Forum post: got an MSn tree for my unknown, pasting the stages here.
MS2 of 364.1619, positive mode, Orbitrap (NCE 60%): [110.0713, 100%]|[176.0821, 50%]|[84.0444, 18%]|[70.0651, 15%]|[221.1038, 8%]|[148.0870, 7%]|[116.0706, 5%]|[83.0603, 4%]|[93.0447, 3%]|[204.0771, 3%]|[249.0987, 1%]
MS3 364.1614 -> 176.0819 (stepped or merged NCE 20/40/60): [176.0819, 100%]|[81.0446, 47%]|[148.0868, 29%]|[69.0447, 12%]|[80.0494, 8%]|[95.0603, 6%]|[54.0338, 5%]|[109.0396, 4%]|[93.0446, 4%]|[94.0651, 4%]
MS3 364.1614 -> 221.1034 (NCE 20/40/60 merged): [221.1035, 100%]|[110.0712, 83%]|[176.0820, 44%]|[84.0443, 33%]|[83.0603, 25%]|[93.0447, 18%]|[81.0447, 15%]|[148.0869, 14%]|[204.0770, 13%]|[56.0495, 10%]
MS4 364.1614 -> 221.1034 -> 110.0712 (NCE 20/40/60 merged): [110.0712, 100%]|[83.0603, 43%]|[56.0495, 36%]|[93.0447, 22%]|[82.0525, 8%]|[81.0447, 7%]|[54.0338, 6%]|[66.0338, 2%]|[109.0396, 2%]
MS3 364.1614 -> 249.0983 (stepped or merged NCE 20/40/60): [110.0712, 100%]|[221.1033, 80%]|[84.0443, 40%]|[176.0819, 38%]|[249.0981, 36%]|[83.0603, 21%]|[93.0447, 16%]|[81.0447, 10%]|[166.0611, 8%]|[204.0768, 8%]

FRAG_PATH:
C16H22N5O5+ -(C7H12N2O4)-> C9H10N3O+
C16H22N5O5+ -(C6H9NO3)-> C10H13N4O2+ -(C5H5NO2)-> C5H8N3+
C16H22N5O5+ -(C5H9NO2)-> C11H13N4O3+
Q: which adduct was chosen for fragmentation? [M+H]+. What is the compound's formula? C16H21N5O5. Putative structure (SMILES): O=C1CCC(C(=O)NC(Cc2cnc[nH]2)C(=O)N2CCCC2C(=O)O)N1. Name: Pglu-his-pro.
